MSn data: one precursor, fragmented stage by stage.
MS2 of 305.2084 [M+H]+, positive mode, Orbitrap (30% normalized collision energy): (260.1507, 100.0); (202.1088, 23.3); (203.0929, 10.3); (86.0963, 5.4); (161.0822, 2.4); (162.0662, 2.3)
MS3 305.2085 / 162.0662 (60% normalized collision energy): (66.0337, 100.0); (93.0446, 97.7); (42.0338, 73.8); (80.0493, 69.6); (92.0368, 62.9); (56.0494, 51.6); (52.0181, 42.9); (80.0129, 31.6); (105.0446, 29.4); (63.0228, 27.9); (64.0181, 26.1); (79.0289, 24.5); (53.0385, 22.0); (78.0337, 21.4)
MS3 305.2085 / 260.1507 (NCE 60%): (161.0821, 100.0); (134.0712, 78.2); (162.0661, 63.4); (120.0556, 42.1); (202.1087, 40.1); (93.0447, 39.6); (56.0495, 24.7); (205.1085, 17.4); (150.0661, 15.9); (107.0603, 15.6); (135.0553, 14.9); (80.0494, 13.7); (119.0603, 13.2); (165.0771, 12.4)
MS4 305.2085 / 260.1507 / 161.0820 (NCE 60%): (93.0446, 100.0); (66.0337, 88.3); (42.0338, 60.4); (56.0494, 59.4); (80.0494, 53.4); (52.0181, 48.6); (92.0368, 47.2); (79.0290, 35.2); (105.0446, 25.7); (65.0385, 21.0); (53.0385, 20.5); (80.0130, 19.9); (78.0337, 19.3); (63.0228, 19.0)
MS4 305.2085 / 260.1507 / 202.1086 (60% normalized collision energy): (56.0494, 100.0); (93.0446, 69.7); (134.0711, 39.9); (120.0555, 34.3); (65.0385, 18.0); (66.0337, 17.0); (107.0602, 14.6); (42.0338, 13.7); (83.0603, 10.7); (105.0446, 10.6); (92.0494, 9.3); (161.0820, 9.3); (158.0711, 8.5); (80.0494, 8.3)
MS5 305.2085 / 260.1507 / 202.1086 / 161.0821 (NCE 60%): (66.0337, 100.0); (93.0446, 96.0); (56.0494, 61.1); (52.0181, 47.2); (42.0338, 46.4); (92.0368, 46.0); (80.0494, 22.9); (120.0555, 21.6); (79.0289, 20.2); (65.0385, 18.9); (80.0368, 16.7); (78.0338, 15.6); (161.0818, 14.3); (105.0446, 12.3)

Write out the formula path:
C15H25N6O+, minus C7H17N3 gives C8H8N3O+
C15H25N6O+, minus C2H7N gives C13H18N5O+, minus C5H9NO gives C8H9N4+
C15H25N6O+, minus C2H7N gives C13H18N5O+, minus C3H6O gives C10H12N5+, minus C2H3N gives C8H9N4+
{"formula": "C15H24N6O", "smiles": "Cc1nn(C)c(-n2ccnc2C)c1C(=O)NC(C)CN(C)C"}
